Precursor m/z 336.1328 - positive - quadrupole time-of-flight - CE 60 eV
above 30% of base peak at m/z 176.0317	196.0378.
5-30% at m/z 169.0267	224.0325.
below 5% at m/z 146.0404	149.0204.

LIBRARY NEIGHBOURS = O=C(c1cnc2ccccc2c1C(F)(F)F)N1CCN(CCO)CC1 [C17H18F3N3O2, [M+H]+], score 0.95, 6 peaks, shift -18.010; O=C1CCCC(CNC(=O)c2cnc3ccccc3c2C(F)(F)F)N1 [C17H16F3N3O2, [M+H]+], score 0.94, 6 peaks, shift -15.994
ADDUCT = [M+H]+
FORMULA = C17H16F3N3O
FRAGMENTS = 224.0325 C11H5F3NO+; 196.0378 C10H5F3N+
GROUPS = amide; secondary amine; benzene ring; pyridine; pyrrolidine; trifluoromethyl
NAME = 3-[(3aS,6aS)-octahydropyrrolo[2,3-c]pyrrole-1-carbonyl]-4-(trifluoromethyl)quinoline
SMILES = O=C(c1cnc2ccccc2c1C(F)(F)F)N1CCC2CNCC21
